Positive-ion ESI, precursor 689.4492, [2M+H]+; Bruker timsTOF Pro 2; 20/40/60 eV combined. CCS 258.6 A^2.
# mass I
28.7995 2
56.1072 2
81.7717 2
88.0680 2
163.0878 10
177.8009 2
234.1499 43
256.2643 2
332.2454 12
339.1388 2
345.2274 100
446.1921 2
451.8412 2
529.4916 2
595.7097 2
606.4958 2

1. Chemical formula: C19H28N4O2
2. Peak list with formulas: 345.2274 C19H29N4O2+; 234.1499 C14H20NO2+
3. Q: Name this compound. 3-({[(4-ethyl-5-methyl-4H-1,2,4-triazol-3-yl)methyl](4-hydroxycyclohexyl)amino}methyl)phenol
4. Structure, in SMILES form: CCn1c(C)nnc1CN(Cc1cccc(O)c1)C1CCC(O)CC1
